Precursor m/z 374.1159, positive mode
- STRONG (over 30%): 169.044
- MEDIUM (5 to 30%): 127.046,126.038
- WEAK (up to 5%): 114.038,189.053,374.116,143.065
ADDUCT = [M+H]+
NEUTRAL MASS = 373.1072
CANDIDATE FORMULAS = C15H17F2N3O6 (+0.2 ppm), C19H12FN7O (-0.3 ppm), C16H18F3N3O2S (+3.9 ppm), C14H29ClNO2PS2 (+5.5 ppm), C15H17F6NO3 (-7.1 ppm); 116 CHNOPSFCl formulas within 10 ppm
FORMULA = C16H18F3N3O2S
RDBE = 8
SMILES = Cc1nc(C)c(CNC(=O)NC(C)c2ccc(OC(F)(F)F)cc2)s1
INSTRUMENT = Bruker timsTOF Pro 2
COLLISION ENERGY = 40 eV
